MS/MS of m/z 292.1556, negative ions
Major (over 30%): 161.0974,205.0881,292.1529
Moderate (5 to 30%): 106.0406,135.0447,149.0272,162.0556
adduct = [M-H]-
formula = C16H23NO4
precursor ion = C16H22NO4-
rdbe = 6
name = 3-(cyclopentyloxy)-N-(1,3-dihydroxy-2-methylpropan-2-yl)benzamide
smiles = CC(CO)(CO)NC(=O)c1cccc(OC2CCCC2)c1
instrument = Bruker timsTOF Pro 2
collision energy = 20/40/60 eV combined
ccs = 182.4
